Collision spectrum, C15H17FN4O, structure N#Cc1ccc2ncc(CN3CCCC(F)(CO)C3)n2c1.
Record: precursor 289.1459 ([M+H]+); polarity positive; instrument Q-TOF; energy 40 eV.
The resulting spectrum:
ion 70.065: 3 / ion 76.055: 5
ion 88.056: 2 / ion 96.081: 32
ion 97.065: 3 / ion 98.096: 16
ion 116.087: 7 / ion 126.092: 13
ion 128.088: 22 / ion 144.056: 41
ion 146.098: 100 / ion 156.056: 3
ion 158.072: 3
